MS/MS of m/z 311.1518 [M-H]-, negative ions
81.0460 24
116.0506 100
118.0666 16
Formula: C17H20N4O2
Precursor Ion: C17H19N4O2-
Smiles: c1cn(CC(=O)NC(C)C(=O)N2CCc3ccccc32)c(C)n1
Instrument: Bruker timsTOF Pro 2
Collision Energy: 60 eV
Ccs: 174.6
